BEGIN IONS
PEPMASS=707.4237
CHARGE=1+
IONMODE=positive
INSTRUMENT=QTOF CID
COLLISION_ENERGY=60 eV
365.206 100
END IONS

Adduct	[2M+Na]+
Formula	C18H26N6O
Fragments	365.206 C18H26N6NaO+
